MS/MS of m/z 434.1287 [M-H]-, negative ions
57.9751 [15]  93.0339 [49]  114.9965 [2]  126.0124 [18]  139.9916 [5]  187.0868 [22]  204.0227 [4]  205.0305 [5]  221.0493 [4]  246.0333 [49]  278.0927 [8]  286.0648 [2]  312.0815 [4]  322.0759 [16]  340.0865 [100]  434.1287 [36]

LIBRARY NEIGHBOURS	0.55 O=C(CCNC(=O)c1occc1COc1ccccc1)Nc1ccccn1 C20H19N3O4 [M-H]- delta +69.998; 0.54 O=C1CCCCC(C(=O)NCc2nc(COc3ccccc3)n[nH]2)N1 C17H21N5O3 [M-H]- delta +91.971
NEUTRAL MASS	435.1365
CANDIDATE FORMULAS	C14H31ClN3O6PS (0.0 ppm), C22H21N5O3S (-1.2 ppm), C11H24Cl2F5N7O (+4.6 ppm); 102 CHNOPSFCl formulas within 5 ppm
FORMULA	C22H21N5O3S
SMILES	Cc1c(C(=O)CSc2n[nH]c(COc3ccccc3)n2)c(=O)n(-c2ccccc2)n1C
INSTRUMENT	Orbitrap ID-X
COLLISION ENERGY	20% (normalized)
